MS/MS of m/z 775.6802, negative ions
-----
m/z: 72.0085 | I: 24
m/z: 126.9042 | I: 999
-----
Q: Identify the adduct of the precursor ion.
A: [M-H]-
Q: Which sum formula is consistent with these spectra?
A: C15H11I4NO4
Q: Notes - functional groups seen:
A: carboxylic acid; phenol; primary amine; benzene ring
Q: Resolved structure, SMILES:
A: NC(Cc1cc(I)c(Oc2cc(I)c(O)c(I)c2)c(I)c1)C(=O)O
Q: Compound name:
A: L-thyroxine
Q: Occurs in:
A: Homo sapiens
Q: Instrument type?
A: Orbitrap ID-X
Q: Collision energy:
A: NCE 30%
